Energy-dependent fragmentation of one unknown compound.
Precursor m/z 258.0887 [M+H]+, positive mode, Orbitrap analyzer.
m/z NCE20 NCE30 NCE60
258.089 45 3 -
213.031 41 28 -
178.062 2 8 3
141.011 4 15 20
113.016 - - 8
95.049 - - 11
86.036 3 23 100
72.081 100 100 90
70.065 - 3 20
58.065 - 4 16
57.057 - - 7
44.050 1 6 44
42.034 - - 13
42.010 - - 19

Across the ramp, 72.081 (C4H10N+) is the base peak at the low end and 86.036 (C4H6O2+) at the high end.
1. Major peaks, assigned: 213.031 C10H10ClO3+, 141.011 C7H6ClO+, 95.049 C6H7O+, 86.036 C4H6O2+, 72.081 C4H10N+, 70.065 C4H8N+, 58.065 C3H8N+, 44.050 C2H6N+
2. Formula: C12H16ClNO3
3. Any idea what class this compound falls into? Phenoxyacetic acid derivatives
4. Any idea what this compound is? meclofenoxate
5. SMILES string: CN(C)CCOC(=O)COc1ccc(Cl)cc1
